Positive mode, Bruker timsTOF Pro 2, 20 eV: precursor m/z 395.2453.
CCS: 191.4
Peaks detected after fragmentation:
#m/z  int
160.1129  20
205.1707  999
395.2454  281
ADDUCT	[M+H]+
NEUTRAL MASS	394.2369
PRECURSOR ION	C23H31N4O2+
FRAGMENTS	205.1707 C13H21N2+
FORMULA	C23H30N4O2
RDBE	11
GROUPS	amide; tertiary amine; urea; benzene ring; pyrrolidine
SMILES	CCN(C(=O)NCCc1cccc(C(N)=O)c1)C1CCN(Cc2ccccc2)C1
